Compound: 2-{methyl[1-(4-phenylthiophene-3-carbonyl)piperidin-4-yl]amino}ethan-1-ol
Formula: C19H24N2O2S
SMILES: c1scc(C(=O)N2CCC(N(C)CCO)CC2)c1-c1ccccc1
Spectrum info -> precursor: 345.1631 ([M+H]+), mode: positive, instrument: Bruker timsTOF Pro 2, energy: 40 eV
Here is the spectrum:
187.022 (100), 159.027 (10), 115.055 (6)
